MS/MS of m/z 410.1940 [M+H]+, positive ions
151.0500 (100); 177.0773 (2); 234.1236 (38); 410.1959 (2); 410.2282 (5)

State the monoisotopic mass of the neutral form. 409.1862. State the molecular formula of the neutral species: C20H23N7O3. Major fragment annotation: 234.1236 C12H16N3O2+, 151.0500 C7H7N2O2+. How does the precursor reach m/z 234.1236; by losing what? C8H8N4O. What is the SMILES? Cn1cc(-c2cnc(OC3CCN(C(=O)c4cnn5c4OCCC5)CC3)nc2)cn1. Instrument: Orbitrap ID-X. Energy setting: NCE 20%.
